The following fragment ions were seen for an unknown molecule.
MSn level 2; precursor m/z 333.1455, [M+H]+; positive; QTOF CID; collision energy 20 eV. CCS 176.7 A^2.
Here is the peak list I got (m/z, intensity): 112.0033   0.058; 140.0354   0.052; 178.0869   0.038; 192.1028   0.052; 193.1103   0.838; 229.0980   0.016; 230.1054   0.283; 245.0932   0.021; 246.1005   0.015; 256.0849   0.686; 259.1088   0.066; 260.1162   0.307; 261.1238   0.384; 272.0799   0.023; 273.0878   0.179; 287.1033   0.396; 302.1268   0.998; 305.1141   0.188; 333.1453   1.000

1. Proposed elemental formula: C17H20N2O5
2. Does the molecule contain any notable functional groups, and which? amide; methoxy; benzene ring
3. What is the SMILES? CCOc1nc(C(=O)N2CCCc3cc(OC)cc(OC)c32)co1
4. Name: 1-(2-ethoxy-1,3-oxazole-4-carbonyl)-6,8-dimethoxy-1,2,3,4-tetrahydroquinoline
